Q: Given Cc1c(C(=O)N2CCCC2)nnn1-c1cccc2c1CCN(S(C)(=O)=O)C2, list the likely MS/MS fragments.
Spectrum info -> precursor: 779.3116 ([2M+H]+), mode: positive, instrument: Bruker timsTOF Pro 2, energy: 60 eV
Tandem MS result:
Strong, above 30% of base peak:
98.061
Medium, 5-30%:
255.150 213.102 158.098
